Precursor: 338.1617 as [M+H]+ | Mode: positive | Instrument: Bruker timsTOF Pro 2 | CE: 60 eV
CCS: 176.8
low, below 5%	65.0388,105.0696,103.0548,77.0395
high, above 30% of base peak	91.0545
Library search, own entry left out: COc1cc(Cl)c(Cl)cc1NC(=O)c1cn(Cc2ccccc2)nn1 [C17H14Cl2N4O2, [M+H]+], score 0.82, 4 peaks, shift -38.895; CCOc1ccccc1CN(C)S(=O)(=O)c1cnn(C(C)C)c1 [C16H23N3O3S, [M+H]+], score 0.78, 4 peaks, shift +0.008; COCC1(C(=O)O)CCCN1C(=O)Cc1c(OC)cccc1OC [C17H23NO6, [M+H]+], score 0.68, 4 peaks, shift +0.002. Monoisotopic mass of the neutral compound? 337.1539. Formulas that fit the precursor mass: C12H25Cl2N7 (-1.3 ppm), C18H19N5O2 (+1.6 ppm), C17H23NO6 (+5.6 ppm), C13H17F2N9 (-9.1 ppm); 38 CHNOPSFCl formulas within 10 ppm. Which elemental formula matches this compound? C18H19N5O2. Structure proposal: O=C(Cn1cnnn1)NCCc1ccc(OCc2ccccc2)cc1. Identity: N-{2-[4-(benzyloxy)phenyl]ethyl}-2-(1H-1,2,3,4-tetrazol-1-yl)acetamide.
